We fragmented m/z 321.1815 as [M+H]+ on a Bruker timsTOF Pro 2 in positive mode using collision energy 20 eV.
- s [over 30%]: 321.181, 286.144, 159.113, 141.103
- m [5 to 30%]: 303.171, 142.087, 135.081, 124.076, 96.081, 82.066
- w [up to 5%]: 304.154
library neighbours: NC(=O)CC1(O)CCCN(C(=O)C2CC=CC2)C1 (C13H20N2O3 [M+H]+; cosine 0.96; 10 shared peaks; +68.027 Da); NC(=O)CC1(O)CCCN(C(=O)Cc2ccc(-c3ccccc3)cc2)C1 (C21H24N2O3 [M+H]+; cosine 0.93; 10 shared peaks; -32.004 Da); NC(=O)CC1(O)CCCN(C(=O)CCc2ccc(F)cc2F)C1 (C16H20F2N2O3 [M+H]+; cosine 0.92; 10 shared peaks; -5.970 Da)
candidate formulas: C17H24N2O4 (+1.9 ppm), C15H29O5P (-3.2 ppm), C16H29ClO4 (-3.8 ppm), C15H21FN6O (-5.8 ppm), C15H23F3N2O2 (+9.6 ppm); 26 CHNOPSFCl formulas within 10 ppm
formula: C17H24N2O4
fragments: 286.144 C17H20NO3+; 159.113 C7H15N2O2+; 141.103 C7H13N2O+
smiles: CCOc1ccc(CC(=O)N2CCCC(O)(CC(N)=O)C2)cc1
